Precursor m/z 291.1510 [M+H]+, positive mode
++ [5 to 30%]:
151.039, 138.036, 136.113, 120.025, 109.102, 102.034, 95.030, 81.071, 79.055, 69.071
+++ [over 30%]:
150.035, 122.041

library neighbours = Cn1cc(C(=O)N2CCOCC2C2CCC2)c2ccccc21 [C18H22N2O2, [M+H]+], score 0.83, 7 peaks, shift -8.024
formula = C16H19FN2O2
rdbe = 8
groups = alcohol, tertiary amine, benzene ring, pyrrolidine, aryl fluoride
smiles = OC1CCN(Cc2nc3cc(F)ccc3o2)C12CCCC2
instrument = Bruker timsTOF Pro 2
collision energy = 60 eV
ccs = 169.0
